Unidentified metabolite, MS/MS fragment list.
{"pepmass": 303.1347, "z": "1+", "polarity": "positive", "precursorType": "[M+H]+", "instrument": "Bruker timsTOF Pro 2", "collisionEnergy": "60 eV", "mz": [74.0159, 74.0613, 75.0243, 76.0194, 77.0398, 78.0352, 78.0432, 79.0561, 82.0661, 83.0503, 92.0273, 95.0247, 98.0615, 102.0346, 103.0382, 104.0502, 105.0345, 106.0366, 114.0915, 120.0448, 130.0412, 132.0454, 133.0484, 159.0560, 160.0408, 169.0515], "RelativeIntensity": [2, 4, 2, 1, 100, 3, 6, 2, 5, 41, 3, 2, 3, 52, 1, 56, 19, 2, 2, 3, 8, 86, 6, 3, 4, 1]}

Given [M+H]+, one obtains M = 303.1347 - 1.0073 = 302.1274 Da.
Mass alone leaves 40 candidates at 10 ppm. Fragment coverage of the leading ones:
C9H18N8O2S +0.3 ppm, 97%
C16H18N2O4 +2.5 ppm, 97%
C14H15FN6O -5.7 ppm, 96%
Coverage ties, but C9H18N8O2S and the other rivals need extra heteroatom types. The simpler C16H18N2O4 is right (+2.5 ppm; RDBE 9).
Here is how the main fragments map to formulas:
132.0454 C8H6NO+, loss of C8H13NO3
104.0502 C7H6N+, loss of C9H13NO4
102.0346 C7H4N+, loss of C9H15NO4
83.0503 C5H7O+, loss of C11H12N2O3
77.0398 C6H5+, loss of C10H14N2O4; phenyl
Rough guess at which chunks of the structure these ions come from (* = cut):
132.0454 *Cc1noc2ccccc12
83.0503 *CC1(*)CCOC1
Structure: O=C(Cc1noc2ccccc12)N1CCOC2(CCOC2)C1 (C16H18N2O4).
